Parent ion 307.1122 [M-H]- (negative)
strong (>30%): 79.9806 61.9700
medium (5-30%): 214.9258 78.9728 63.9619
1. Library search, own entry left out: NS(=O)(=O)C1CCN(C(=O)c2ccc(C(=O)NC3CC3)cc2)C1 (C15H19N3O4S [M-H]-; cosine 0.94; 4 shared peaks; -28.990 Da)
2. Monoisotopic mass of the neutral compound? 308.1195
3. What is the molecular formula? C15H20N2O3S
4. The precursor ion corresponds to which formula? C15H19N2O3S-
5. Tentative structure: C1CC1(C(=O)N1CCC(S(N)(=O)=O)C1)c1cccc(C)c1
6. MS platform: Orbitrap ID-X
7. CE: 60% (normalized)
